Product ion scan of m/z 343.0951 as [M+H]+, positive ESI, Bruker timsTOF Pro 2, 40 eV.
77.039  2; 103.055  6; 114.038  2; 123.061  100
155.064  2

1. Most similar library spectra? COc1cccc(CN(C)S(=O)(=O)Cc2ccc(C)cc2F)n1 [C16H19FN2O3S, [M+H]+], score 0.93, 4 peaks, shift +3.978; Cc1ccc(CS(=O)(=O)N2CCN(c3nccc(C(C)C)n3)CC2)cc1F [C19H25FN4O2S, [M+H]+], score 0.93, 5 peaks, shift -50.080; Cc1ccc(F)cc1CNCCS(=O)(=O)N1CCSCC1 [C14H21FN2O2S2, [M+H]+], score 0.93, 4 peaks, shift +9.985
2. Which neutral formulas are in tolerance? C15H19FN2O2S2 (+1.8 ppm), C7H15F5N6O2S (-5.6 ppm), C15H14ClF3N4 (+5.6 ppm), C10H14N8O4S (+5.7 ppm), C16H20FO3PS (+6.8 ppm); 100 CHNOPSFCl formulas within 10 ppm
3. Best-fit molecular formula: C15H19FN2O2S2
4. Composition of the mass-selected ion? C15H20FN2O2S2+
5. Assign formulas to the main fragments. 123.061 C8H8F+
6. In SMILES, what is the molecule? Fc1cc(C)ccc1CS(=O)(=O)N(C)CCc1ncc(C)s1
7. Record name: 1-(2-fluoro-4-methylphenyl)-N-methyl-N-[2-(5-methyl-1,3-thiazol-2-yl)ethyl]methanesulfonamide
